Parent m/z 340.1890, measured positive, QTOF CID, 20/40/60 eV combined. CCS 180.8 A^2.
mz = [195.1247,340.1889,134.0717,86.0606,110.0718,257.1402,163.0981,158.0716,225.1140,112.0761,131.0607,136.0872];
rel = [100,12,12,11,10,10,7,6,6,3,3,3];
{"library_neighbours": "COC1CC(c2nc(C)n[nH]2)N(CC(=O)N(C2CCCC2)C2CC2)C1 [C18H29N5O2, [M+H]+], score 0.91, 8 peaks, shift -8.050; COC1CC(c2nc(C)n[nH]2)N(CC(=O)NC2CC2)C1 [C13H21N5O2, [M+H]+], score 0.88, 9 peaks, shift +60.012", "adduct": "[M+H]+", "formula": "C17H21N7O", "precursor_ion": "C17H22N7O+", "fragments": "195.1247 C9H15N4O+; 134.0717 C7H8N3+; 86.0606 C4H8NO+", "groups": "methoxy, tertiary amine, benzene ring, pyrrolidine", "smiles": "COC1CC(c2nc(C)n[nH]2)N(Cc2ncnn2-c2ccccc2)C1", "name": "5-{[(2S,4R)-4-methoxy-2-(3-methyl-1H-1,2,4-triazol-5-yl)pyrrolidin-1-yl]methyl}-1-phenyl-1H-1,2,4-triazole"}
